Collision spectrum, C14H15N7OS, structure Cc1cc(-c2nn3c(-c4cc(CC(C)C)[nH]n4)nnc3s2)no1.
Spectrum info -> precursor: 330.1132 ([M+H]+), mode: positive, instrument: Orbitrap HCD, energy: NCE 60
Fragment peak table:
```
(126.0007; 100)
(150.1026; 76)
(107.0476; 26)
(94.0397; 20)
(43.0177; 13)
(57.0696; 12)
(287.0597; 10)
(83.9900; 9)
(106.0398; 8)
(54.0336; 7)
(123.0426; 5)
(330.1146; 5)
```
